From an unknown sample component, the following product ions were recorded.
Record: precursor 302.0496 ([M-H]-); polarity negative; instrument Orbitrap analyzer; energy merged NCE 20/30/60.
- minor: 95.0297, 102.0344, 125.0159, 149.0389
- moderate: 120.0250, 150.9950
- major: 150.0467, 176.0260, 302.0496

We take [M-H]-, so the intact neutral weighs 302.0496 + 1.0073 = 303.0569 Da.
25 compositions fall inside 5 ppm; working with C15H11ClFN3O (-2.0 ppm; RDBE 11).
MS2 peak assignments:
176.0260 C8H3FN3O-, loss of C7H7Cl
150.9950 C8H4ClO-, loss of C7H6FN3
150.0467 C7H5FN3-, loss of C8H5ClO
120.0250 C7H3FN-, loss of C8H7ClN2O
Substructures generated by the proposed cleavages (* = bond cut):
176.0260 *C(=O)Nc1n[nH]c2cccc(F)c12
150.9950 *C(=O)Cc1cccc(Cl)c1
150.0467 *Nc1n[nH]c2cccc(F)c12
The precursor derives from EDJ-MED-c8e7a002-13 (C15H11ClFN3O), SMILES O=C(Cc1cccc(Cl)c1)Nc1n[nH]c2cccc(F)c12.
